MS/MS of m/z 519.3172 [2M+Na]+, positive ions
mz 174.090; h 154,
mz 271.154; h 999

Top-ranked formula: C13H20N4O. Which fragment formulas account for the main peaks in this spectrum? 271.154 C13H20N4NaO+, 174.090 C9H13NNaO+. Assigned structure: CC#CCN1CCCC(O)(Cc2nncn2C)C1. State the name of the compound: 1-(but-2-yn-1-yl)-3-[(4-methyl-4H-1,2,4-triazol-3-yl)methyl]piperidin-3-ol. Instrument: Bruker timsTOF Pro 2. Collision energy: stepped 20/40/60 eV. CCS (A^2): 223.8.
